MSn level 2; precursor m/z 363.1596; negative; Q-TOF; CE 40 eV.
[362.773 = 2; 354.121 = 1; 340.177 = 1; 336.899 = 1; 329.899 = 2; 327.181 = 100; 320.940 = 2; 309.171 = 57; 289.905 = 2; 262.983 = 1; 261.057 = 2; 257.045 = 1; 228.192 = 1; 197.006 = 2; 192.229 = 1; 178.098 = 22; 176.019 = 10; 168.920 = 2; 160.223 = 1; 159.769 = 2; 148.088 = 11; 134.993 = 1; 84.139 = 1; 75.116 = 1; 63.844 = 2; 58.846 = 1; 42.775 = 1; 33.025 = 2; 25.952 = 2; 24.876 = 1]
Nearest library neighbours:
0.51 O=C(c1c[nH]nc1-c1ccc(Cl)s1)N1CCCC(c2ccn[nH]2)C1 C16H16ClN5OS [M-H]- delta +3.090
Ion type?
[M+Cl]-
Which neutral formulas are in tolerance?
C10H26ClFN8O (0.0 ppm), C18H24N4O2 (+0.8 ppm), C11H24N10S (-1.3 ppm); 30 CHNOPSFCl formulas within 10 ppm
Suggest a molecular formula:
C18H24N4O2
Report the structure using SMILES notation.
CCc1ccc(C(=O)NCC2CC(c3nnc(C)[nH]3)CC2O)cc1
